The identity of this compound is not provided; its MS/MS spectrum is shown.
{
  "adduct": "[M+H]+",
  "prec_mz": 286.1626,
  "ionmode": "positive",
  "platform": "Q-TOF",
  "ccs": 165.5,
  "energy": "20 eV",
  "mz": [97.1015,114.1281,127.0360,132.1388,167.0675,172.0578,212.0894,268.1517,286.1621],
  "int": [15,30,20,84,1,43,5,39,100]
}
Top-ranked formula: C15H21F2NO2. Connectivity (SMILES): CC(C)(C)CC(CO)NC(=O)Cc1ccc(F)c(F)c1.
